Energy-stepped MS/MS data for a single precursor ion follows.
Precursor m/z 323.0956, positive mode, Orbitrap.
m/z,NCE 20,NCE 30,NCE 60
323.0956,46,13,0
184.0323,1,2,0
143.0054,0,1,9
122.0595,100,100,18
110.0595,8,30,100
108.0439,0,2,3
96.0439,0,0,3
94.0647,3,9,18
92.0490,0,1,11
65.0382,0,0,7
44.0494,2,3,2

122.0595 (C7H8NO+) is most intense at low collision energy but is overtaken by 110.0595 (C6H8NO+) at high collision energy.
1. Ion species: [M+H]+
2. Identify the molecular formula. C16H16ClFN2O2
3. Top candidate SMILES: COc1ncccc1CN(C)C(=O)Cc1c(F)cccc1Cl
4. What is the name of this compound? 2-(2-CHLORO-6-FLUOROPHENYL)-N-[(2-METHOXYPYRIDIN-3-YL)METHYL]-N-METHYLACETAMIDE
